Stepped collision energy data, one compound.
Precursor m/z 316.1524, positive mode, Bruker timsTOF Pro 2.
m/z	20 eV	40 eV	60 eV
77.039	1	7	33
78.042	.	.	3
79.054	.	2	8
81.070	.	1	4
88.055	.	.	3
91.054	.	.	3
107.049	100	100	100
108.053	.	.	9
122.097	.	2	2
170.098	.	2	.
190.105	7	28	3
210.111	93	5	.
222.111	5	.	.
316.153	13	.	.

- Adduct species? [M+H]+
- Assign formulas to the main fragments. 210.111 C9H15F3NO+, 190.105 C9H14F2NO+, 107.049 C7H7O+, 77.039 C6H5+
- Which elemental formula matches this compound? C16H20F3NO2
- Enter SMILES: CN(Cc1ccc(O)cc1)C(=O)C1CCCCC1C(F)(F)F
